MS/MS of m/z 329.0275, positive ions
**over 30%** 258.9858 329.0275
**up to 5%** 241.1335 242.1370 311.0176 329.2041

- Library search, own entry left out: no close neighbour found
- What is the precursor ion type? [M+H]+
- What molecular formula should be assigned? C14H14Cl2N2OS
- Fragment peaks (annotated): 258.9858 C10H9Cl2N2S+
- Inferred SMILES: CC(C)C(=O)Nc1ncc(Cc2cccc(Cl)c2Cl)s1
- Instrument: Orbitrap ID-X
- Energy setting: 20% (normalized)
